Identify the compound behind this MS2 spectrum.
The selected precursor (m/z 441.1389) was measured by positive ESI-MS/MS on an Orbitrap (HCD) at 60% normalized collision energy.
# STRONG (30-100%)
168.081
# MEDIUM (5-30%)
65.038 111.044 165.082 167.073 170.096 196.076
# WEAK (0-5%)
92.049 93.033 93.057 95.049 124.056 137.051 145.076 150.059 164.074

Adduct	[M+H]+
Fragments	196.076 C13H10NO+, 170.096 C12H12N+, 168.081 C12H10N+, 165.082 C9H10FN2+, 145.076 C9H9N2+, 92.049 C6H6N+
Formula	C22H21FN4O3S
Smiles	CN1c2ccc(F)cc2N(CCNC(=O)N(c2ccccc2)c2ccccc2)S1(=O)=O
